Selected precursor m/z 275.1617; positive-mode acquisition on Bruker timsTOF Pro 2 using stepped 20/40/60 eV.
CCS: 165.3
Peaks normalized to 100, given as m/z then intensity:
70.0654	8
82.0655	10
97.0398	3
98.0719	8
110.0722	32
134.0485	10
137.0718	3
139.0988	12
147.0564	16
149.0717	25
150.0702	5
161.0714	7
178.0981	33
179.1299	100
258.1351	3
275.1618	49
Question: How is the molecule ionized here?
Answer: [M+H]+
Question: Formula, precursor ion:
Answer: C13H19N6O+
Question: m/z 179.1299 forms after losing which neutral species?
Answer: C4H4N2O
Question: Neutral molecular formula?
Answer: C13H18N6O
Question: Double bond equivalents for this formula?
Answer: 8
Question: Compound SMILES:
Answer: CCc1nc(CN2CCCC2c2ccc(O)nn2)n[nH]1
